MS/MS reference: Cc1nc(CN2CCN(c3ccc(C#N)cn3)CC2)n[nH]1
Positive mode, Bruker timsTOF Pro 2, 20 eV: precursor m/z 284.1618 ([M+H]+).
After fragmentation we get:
+++ > 30 %: 201.114,284.162,146.072
++ 5–30 %: 172.087,139.099
Collision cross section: 174.0
